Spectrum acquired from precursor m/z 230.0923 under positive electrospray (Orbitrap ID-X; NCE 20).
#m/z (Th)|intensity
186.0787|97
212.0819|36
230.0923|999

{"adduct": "[M+H]+", "formula": "C12H11N3O2", "fragments": "212.0819 C12H10N3O+; 186.0787 C11H10N2O+", "neutral_losses": "H2O (water) to 212.0819", "np_class": "Alkaloids > Nicotinic acid alkaloids", "smiles": "COc1cc(C=NO)nc(-c2ccccn2)c1", "name": "(E)-4-Methoxy(2,2'-bipyridine)-6-carboxaldehyde oxime", "main_genus": "Streptomyces"}
